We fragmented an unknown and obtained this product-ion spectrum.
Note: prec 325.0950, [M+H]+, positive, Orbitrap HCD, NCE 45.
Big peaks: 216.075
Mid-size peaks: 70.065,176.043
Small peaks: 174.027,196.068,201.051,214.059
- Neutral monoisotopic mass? 324.0868
- Precursor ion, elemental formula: C11H16F3N4O2S+
- Formula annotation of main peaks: 216.075 C9H9F3N3+; 214.059 C9H7F3N3+; 196.068 C9H8F2N3+; 176.043 C6H5F3N3+; 70.065 C4H8N+
- What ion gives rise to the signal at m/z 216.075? C9H9F3N3+
- Going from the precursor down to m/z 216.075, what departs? C2H7NO2S
- Characteristic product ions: 70.065 = pyrrolinium (proline/pyrrolidine immonium)
- Which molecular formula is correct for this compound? C11H15F3N4O2S
- IHD? 5
- Annotated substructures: aniline nitrogen, sulfonamide, pyrrolidine, pyrimidine, trifluoromethyl
- Proposed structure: CN(C1CCN(c2nccc(C(F)(F)F)n2)C1)S(C)(=O)=O
